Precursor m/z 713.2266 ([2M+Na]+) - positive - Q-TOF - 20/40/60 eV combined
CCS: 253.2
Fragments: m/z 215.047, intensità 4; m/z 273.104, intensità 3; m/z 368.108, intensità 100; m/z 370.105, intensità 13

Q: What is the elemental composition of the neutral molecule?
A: C14H23N3O3S2
Q: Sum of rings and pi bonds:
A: 5
Q: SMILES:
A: CC(C)(CNC(=O)N1CCCC1c1cccs1)NS(C)(=O)=O
